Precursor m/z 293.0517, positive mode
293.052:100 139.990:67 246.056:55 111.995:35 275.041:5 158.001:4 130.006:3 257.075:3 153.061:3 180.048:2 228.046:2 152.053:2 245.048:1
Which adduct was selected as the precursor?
[M+H]+
Which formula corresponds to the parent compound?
C14H13ClN2OS
Which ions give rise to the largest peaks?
275.041 C14H12ClN2S+; 246.056 C13H11ClN2O+; 139.990 C6H3ClNO+; 111.995 C5H3ClN+
Which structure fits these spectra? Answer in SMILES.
c1(SC)cccc(N(C)C(=O)c2cc(Cl)ccn2)c1
Assigned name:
4-chloro-N-methyl-N-[3-(methylsulfanyl)phenyl]pyridine-2-carboxamide
Instrument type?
Bruker timsTOF Pro 2
Collision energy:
20 eV
CCS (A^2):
163.5
